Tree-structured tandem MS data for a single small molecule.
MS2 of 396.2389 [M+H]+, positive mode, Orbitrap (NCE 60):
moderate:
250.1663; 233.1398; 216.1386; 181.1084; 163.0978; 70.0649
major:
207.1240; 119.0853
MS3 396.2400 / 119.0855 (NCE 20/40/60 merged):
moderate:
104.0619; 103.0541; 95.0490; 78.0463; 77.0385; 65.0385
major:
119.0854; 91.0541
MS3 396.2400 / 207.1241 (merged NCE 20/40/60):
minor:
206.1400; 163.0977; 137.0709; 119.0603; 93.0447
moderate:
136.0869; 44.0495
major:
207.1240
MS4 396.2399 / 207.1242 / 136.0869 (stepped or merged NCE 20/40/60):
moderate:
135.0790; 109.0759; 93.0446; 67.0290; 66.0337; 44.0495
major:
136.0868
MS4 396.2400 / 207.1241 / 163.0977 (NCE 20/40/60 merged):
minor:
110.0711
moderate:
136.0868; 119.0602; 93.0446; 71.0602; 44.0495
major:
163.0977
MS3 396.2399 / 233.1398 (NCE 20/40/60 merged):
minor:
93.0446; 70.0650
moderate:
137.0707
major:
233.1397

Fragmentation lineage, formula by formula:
C22H30N5O2+, minus C13H19N5O2 gives C9H11+
C22H30N5O2+, minus C12H15NO gives C10H15N4O+, minus C3H5NO gives C7H10N3+
C22H30N5O2+, minus C12H15NO gives C10H15N4O+, minus C2H4O gives C8H11N4+
C22H30N5O2+, minus C10H13NO gives C12H17N4O+
Q: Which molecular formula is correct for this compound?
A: C22H29N5O2
Q: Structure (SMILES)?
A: CCc1cccc(CC(=O)N2CCN(c3cc(N4CCOCC4)ncn3)CC2)c1
